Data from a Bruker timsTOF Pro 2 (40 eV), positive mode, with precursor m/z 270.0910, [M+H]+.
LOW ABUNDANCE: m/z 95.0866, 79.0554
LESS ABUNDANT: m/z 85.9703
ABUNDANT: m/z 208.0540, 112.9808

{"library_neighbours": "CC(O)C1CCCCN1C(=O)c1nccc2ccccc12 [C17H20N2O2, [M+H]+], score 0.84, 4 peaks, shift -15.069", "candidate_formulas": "C11H15N3O3S (+1.2 ppm), C13H16ClNO3 (+6.9 ppm), C11H18ClF2NS (+7.7 ppm); 27 CHNOPSFCl formulas within 10 ppm", "formula": "C11H15N3O3S", "fragments": "208.0540 C9H10N3OS+; 112.9808 C3HN2OS+", "smiles": "s1ncc(C(=O)N2CCCC(CCC(=O)O)C2)n1"}
